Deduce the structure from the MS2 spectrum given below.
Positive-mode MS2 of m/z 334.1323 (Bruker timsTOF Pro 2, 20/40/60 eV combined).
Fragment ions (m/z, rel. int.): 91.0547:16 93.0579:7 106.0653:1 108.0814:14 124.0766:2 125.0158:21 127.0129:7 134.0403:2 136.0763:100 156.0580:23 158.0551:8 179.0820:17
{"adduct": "[M+H]+", "precursor_ion": "C17H21ClN3O2+", "diagnostic_ions": "125.0158 = chlorobenzyl, 91.0547 = benzyl/tropylium", "formula": "C17H20ClN3O2", "smiles": "Cc1cc(C)c(CNC(=O)N(C)Cc2ccccc2Cl)c(=O)[nH]1", "name": "3-[(2-chlorophenyl)methyl]-1-[(4,6-dimethyl-2-oxo-1,2-dihydropyridin-3-yl)methyl]-3-methylurea"}
